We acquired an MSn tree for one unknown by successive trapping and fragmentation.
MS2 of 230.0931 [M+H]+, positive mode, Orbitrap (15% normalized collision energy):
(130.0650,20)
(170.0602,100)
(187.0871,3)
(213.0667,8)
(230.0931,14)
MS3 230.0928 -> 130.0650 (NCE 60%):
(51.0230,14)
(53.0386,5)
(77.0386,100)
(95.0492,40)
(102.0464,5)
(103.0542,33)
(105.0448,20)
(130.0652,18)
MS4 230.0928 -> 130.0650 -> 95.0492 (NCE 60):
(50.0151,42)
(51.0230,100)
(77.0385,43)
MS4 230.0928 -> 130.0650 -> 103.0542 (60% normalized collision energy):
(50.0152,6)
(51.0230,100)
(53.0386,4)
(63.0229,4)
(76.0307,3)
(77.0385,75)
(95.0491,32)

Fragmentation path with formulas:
C12H12N3O2+ -(C3H4N2O2)-> C9H8N+ -(CHN)-> C8H7+
What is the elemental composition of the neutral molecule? C12H11N3O2. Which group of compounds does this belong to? Indoles and derivatives / Indoles. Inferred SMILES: NC1=NC(=O)C(Cc2c[nH]c3ccccc23)O1. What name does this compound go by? (5R)-2-imino-5-(1H-indol-3-ylmethyl)-5H-1,3-oxazol-4-ol. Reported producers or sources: Streptomyces griseus.
